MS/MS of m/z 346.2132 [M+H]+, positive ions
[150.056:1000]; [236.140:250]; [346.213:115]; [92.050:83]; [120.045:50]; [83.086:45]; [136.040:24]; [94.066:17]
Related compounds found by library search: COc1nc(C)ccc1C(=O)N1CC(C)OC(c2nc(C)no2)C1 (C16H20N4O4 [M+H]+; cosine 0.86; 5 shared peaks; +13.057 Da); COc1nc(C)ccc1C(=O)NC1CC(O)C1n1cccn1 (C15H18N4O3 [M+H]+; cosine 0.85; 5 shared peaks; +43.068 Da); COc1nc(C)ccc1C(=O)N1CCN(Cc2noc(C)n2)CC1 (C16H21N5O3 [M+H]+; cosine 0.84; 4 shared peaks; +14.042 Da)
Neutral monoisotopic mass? 345.2052
Formulas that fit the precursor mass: C19H27N3O3 (+2.0 ppm), C18H32ClNO3 (-3.3 ppm), C16H31ClF3NO (+3.8 ppm); 27 CHNOPSFCl formulas within 10 ppm
MolecularFormula: C19H27N3O3
What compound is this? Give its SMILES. O(C)c1nc(C)ccc1C(=O)N1CCN(C(=O)C2CCCCC2)CC1
Which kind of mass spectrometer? Bruker timsTOF Pro 2
CE: 20/40/60 eV combined
CCS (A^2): 191.4
